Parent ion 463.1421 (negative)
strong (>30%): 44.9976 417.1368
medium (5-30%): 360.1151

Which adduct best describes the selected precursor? [M+HCOO]-
Formula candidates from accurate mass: C23H19FN4O3 (-0.5 ppm), C15H29ClFN2O6P (+0.8 ppm), C12H22ClF3N8O3 (-4.0 ppm); 95 CHNOPSFCl formulas within 5 ppm
Based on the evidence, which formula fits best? C23H19FN4O3
Groups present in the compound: amide; lactam; benzene ring; aryl fluoride; alkyne
Resolved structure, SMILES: C#CCNC(=O)c1cccc(-c2noc(C3CC(=O)N(C)C3c3ccc(F)cc3)n2)c1
Which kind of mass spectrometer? Orbitrap ID-X
CE: NCE 15%
